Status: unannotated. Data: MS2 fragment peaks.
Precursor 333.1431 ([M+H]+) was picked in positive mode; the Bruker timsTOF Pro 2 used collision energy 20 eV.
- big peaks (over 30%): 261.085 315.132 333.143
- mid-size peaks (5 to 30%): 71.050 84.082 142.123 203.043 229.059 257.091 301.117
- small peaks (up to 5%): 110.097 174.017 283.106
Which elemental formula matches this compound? C15H19F3N2O3
What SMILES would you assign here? COCC1CN(C(=O)c2ccc(C(F)(F)F)cn2)CC(C)(C)O1
